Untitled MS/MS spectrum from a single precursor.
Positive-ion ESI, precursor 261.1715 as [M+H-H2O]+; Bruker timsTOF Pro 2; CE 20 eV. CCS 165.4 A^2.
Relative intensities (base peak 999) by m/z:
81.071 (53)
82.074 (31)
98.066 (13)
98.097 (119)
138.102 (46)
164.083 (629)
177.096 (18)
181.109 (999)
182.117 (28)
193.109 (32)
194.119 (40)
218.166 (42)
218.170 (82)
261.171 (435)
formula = C14H22N4O2
smiles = Cn1nc(NC(=O)NCC2CCCC2O)cc1C1CC1
